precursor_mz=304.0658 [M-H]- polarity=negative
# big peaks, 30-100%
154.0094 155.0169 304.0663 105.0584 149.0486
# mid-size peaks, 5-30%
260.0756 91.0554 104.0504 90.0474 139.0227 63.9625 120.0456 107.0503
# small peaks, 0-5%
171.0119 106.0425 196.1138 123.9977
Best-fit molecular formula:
C15H15NO4S
Assign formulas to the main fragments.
260.0756 C14H14NO2S-, 155.0169 C7H7O2S-, 154.0094 C7H6O2S-, 149.0486 C8H7NO2-, 105.0584 C7H7N-, 104.0504 C7H6N-, 91.0554 C7H7-, 90.0474 C7H6-
What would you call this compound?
4-(N-methyl-4-methylbenzenesulfonamido)benzoic acid
Report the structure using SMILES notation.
c1cc(C(=O)O)ccc1N(C)S(=O)(=O)c1ccc(C)cc1
Which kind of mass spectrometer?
Bruker timsTOF Pro 2
Collision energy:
20/40/60 eV combined
Collision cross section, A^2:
175.4
